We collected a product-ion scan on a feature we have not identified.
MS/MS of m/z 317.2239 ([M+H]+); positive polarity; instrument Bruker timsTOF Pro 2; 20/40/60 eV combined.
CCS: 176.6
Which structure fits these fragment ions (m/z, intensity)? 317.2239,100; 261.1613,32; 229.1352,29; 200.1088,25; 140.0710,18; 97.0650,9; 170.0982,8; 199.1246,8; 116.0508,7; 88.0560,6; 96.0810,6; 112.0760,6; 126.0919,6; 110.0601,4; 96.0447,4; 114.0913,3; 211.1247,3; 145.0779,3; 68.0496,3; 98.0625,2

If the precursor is [M+H]+, then M = 317.2239 - 1.0073 = 316.2166 Da.
13 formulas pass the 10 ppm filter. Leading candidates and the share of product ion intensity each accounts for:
C16H29FN2O3 +1.3 ppm, 97%
C12H28N8S +2.7 ppm, 63%
C19H28N2O2 +4.9 ppm, 84%
C14H29ClN6 +7.6 ppm, 70%
C12H25FN8O +9.8 ppm, 57%
Alternative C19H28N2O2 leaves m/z 88.0560 unexplained; C16H29FN2O3 annotates it as C4H7FN+.
C16H29FN2O3 was retained as the molecular formula: +1.3 ppm, RDBE 3, best fragment agreement.
Fragment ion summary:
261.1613 C12H22FN2O3+, loss of butene (C4H8)
229.1352 C11H18FN2O2+, loss of C5H12O
200.1088 C10H15FNO2+, loss of C6H15NO
199.1246 C10H16FN2O+, loss of C6H14O2
170.0982 C9H13FNO+, loss of C7H17NO2
140.0710 C7H10NO2+, loss of C9H20FNO
97.0650 C6H9O+, loss of C10H21FN2O2
Substructure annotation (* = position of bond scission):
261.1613 *N1CCC(F)(C(=O)N2CCC(CO)(OC)CC2)C1
170.0982 *C(=O)C1(F)CCN(C(C)(C)C)C1
The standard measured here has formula C16H29FN2O3 and structure COC1(CO)CCN(C(=O)C2(F)CCN(C(C)(C)C)C2)CC1.
